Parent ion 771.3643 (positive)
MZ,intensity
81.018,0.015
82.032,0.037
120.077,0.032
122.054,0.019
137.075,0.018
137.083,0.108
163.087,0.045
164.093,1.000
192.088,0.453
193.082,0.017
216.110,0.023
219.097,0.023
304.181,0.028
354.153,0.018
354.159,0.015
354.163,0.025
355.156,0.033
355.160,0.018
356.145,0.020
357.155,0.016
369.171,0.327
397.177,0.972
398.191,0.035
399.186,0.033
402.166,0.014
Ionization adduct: [2M+Na]+
Monoisotopic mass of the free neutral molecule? 374.1867
Empirical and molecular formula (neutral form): C18H23FN6O2
Main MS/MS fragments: 192.088 C8H10N5O+; 164.093 C7H10N5+; 163.087 C9H11N2O+
What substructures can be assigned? amide, benzene ring, piperidine, aryl fluoride
What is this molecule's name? 2-{1-[3-(4-fluorophenyl)-2-(5-methyl-1H-1,2,3,4-tetrazol-1-yl)propanoyl]piperidin-4-yl}acetamide
Report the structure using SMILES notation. Cc1nnnn1C(Cc1ccc(F)cc1)C(=O)N1CCC(CC(N)=O)CC1
Instrument: Bruker timsTOF Pro 2
Which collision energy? 60 eV
CCS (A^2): 271.4
